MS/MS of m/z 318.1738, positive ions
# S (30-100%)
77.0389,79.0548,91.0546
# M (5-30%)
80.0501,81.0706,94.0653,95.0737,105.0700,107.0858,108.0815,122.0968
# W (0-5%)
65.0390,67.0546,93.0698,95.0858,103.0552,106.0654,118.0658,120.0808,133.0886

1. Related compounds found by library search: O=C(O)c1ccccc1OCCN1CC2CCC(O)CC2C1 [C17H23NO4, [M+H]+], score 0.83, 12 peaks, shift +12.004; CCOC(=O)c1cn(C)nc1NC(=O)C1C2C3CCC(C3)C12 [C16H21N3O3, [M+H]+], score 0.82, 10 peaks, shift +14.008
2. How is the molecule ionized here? [M+H]+
3. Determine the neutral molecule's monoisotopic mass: 317.1661
4. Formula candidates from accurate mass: C15H27NO4S (+1.4 ppm), C15H25ClFN3O (-1.6 ppm), C11H26F2N3O3P (-4.6 ppm), C8H24FN7O3S (+6.3 ppm); 22 CHNOPSFCl formulas within 10 ppm
5. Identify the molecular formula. C15H27NO4S
6. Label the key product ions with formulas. 94.0653 C6H8N+, 91.0546 C7H7+, 81.0706 C6H9+, 79.0548 C6H7+, 77.0389 C6H5+
7. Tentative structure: CCOC1CC(NS(=O)(=O)C2(COC)CC2)C12CCCC2
8. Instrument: Bruker timsTOF Pro 2
9. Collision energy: 60 eV
10. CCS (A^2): 168.6
